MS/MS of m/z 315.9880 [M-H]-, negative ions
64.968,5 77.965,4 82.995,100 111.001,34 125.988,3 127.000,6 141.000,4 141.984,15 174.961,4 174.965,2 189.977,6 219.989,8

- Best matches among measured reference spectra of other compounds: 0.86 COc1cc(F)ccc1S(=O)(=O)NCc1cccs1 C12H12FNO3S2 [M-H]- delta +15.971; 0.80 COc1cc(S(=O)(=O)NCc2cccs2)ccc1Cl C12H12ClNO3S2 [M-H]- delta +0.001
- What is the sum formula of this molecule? C12H12ClNO3S2
- Name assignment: 5-chloro-2-methoxy-N-[(thiophen-2-yl)methyl]benzene-1-sulfonamide
- Top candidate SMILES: COc1ccc(Cl)cc1S(=O)(=O)NCc1cccs1
- Instrument: Bruker timsTOF Pro 2
- CE: 40 eV
- Collision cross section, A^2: 165.5
